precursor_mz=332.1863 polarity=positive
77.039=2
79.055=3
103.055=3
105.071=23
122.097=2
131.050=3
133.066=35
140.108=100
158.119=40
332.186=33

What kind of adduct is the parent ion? [M+H]+. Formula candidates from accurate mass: C19H25NO4 (+2.0 ppm), C17H22FN5O (-5.5 ppm), C14H25F4NO3 (+5.9 ppm); 26 CHNOPSFCl formulas within 10 ppm. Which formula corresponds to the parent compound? C19H25NO4. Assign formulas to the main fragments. 158.119 C8H16NO2+; 140.108 C8H14NO+; 133.066 C9H9O+; 105.071 C8H9+; 103.055 C8H7+. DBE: 8. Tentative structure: C(=O)(CC1CCOc2ccccc21)N1CCCCC1CCC(=O)O. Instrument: Bruker timsTOF Pro 2. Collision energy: 20/40/60 eV combined. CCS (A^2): 174.6.
